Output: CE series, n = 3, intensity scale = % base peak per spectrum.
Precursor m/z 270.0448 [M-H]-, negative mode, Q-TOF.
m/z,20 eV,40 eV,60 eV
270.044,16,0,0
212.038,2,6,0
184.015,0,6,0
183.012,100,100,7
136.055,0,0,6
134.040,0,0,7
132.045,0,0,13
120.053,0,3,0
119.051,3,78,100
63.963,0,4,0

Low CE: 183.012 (C8H7O3S-) most intense. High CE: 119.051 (C8H7O-) most intense.
Formula	C11H13NO5S
Smiles	c1cc2c(cc1S(=O)(=O)N(C)CC(=O)O)CCO2
